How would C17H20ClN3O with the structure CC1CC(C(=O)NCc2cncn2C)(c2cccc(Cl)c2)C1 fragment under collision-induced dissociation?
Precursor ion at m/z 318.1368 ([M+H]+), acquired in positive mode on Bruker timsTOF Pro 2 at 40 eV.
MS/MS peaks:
Mz = [83.061, 95.061, 110.072, 137.016, 276.091, 318.138]
h = [42, 329, 31, 77, 1000, 59]
assignment = ["C4H7N2+", "C5H7N2+", "C5H8N3+", "C8H6Cl+", "C14H15ClN3O+", "C17H21ClN3O+"]
CCS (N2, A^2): 173.9
